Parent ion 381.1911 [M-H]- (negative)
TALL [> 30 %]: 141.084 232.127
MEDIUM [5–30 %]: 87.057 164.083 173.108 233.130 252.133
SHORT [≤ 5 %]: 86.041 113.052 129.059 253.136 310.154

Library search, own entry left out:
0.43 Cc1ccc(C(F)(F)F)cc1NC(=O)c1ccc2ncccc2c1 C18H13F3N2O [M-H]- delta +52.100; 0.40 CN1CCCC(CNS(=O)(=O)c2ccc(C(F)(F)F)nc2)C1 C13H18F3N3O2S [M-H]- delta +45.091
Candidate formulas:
C19H25F3N4O (+0.9 ppm), C16H27ClN8O (-3.3 ppm), C11H27ClN10O3 (+7.2 ppm), C18H33Cl2FN2O (+7.8 ppm); 60 CHNOPSFCl formulas within 10 ppm
So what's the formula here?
C19H25F3N4O
Deduced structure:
CCN(Cc1ccc2[nH]ccc2c1)C(=O)NC1CCN(CC(F)(F)F)CC1
Molecule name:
3-ethyl-3-[(1H-indol-5-yl)methyl]-1-[1-(2,2,2-trifluoroethyl)piperidin-4-yl]urea
Instrument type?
Bruker timsTOF Pro 2
CE:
40 eV
Collision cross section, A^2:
181.9
